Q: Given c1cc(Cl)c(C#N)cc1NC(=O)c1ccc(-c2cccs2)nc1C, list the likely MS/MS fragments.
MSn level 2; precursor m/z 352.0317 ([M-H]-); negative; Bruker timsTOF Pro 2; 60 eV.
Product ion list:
113.015 (100, C7HN2-), 141.009 (73, C8HN2O-), 176.986 (70, C8H2ClN2O-), 151.007 (70, C7H4ClN2-), 89.999 (41), 82.997 (39, C4H3S-), 174.039 (38, C10H8NS-), 113.999 (32)
CCS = 185.7
